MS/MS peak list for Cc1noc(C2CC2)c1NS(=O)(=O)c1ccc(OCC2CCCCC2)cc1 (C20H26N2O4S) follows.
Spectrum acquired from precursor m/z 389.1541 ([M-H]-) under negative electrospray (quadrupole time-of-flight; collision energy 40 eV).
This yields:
m/z 92.0268=6 C6H4O- | 108.0220=8 | 155.9889=13 C6H4O3S- | 189.1289=44 C13H17O- | 253.0908=100 C13H17O3S-.
